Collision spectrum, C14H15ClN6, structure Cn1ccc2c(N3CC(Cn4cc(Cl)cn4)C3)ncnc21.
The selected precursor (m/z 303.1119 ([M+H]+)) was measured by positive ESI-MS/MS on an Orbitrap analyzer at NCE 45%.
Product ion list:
mz,intensity
70.0651,2
115.0057,4
132.0558,3
155.0371,17
161.0823,37
186.0902,2
201.1137,100
303.1127,6
